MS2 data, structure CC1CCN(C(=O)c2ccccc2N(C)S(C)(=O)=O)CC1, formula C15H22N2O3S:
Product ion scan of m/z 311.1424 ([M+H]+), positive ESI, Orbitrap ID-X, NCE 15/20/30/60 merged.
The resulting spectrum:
DOMINANT (over 30%):
98.0961; 134.0597; 212.0376; 232.1571; 311.1423
INTERMEDIATE (5 to 30%):
91.0539; 100.1118; 104.0491; 105.0569; 106.0648; 116.0491; 133.0519
